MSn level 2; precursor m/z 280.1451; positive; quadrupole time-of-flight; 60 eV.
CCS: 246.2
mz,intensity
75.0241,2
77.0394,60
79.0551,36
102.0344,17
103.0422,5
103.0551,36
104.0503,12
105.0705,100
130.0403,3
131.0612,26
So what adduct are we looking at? [M+H]+
Top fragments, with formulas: 131.0612 C8H7N2+, 105.0705 C8H9+, 104.0503 C7H6N+, 103.0551 C8H7+, 103.0422 C7H5N+, 102.0344 C7H4N+, 79.0551 C6H7+, 77.0394 C6H5+
The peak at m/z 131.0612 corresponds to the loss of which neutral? C9H11NO
Formula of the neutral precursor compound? C17H17N3O
Structure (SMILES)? Cc1cccc(CNC(=O)CNc2ccc(C#N)cc2)c1
